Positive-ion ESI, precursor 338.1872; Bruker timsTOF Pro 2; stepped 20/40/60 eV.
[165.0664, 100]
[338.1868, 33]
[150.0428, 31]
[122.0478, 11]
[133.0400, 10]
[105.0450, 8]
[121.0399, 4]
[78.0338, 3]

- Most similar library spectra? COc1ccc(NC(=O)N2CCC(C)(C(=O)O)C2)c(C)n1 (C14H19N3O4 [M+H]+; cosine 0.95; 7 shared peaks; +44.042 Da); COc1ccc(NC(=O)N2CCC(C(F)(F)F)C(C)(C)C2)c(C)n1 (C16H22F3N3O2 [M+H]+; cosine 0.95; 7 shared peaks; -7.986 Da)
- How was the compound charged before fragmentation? [M+H]+
- Which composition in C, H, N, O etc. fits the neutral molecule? C20H23N3O2
- Major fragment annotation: 165.0664 C8H9N2O2+, 150.0428 C7H6N2O2+, 133.0400 C7H5N2O+, 122.0478 C6H6N2O+, 121.0399 C6H5N2O+, 105.0450 C6H5N2+
- What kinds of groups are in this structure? methoxy, urea, benzene ring, pyridine
- Annotation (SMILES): C1CCC12CN(C(=O)Nc1ccc(OC)nc1C)C2c1ccccc1
